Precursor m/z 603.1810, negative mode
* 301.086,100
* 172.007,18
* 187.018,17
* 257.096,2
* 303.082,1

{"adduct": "[2M-H]-", "formula": "C12H18N2O5S", "smiles": "COc1cncc(S(=O)(=O)NC(CC(C)C)C(=O)O)c1", "instrument": "Bruker timsTOF Pro 2", "collision_energy": "40 eV", "ccs": "224.1"}
